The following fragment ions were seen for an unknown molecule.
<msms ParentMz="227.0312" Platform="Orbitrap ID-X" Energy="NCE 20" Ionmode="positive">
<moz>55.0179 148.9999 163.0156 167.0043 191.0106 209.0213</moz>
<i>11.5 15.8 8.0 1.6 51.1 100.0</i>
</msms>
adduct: [M+H]+
neutral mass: 226.0242
neutral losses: H2O (water) to 209.0213; H4O2 (two waters) to 191.0106
formula: C6H11O7P
class: Organic acids and derivatives > Carboxylic acids and derivatives > Dicarboxylic acids and derivatives
groups: carboxylic acid
smiles: O=C(O)CCC(CP(=O)(O)O)C(=O)O
